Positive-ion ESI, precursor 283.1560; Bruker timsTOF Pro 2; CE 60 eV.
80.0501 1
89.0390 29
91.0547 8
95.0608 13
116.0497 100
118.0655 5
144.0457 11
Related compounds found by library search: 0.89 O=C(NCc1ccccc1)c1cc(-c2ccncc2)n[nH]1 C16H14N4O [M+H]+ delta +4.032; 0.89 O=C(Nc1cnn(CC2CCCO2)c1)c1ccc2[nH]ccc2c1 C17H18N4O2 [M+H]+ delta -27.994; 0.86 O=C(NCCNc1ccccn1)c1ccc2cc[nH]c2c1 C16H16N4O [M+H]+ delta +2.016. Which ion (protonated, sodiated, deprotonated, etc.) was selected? [M+H]+. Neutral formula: C16H18N4O. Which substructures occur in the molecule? amide; benzene ring; indole; pyrazole. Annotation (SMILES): Cn1cc(CCCNC(=O)c2ccc3cc[nH]c3c2)cn1.
